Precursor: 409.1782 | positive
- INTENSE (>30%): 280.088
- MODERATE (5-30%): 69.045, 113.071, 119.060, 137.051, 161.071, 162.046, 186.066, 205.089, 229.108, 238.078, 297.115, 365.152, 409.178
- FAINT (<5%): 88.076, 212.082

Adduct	[M+H]+
Formula	C21H21FN6O2
Groups	ketone, aniline nitrogen, benzene ring, morpholine, aryl fluoride
Smiles	C1CN(c2nc(Nc3cccc(F)c3)nc(Nc3cccc(C(C)=O)c3)n2)CCO1
Instrument	Orbitrap ID-X
Collision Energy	NCE 60
